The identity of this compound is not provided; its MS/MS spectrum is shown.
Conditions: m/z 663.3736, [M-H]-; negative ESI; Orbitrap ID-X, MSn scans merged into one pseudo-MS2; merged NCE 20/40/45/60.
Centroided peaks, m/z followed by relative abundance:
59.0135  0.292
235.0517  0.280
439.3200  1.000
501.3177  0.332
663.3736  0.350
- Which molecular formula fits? C36H56O11
- Functional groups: carboxylic acid; ester; alcohol; glycoside
- Resolved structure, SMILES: CC1(C)CCC2(C(=O)OC3OC(CO)C(O)C(O)C3O)CCC3(C)C(=CCC4C5(C)CCC(O)C(C)(C(=O)O)C5CCC43C)C2C1O
- Chemical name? Ilexhainanoside D
- In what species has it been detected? Ilex hainanensis
